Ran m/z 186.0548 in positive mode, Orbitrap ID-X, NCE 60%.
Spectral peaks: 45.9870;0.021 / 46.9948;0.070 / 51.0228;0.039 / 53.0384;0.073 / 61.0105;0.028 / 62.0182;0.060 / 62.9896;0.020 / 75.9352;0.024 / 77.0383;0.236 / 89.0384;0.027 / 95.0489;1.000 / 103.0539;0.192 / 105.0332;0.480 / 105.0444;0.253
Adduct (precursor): [M+H-H2O]+. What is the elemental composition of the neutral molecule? C11H9NO3. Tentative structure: c1cccc(-c2oc(C)nc2C(=O)O)c1.
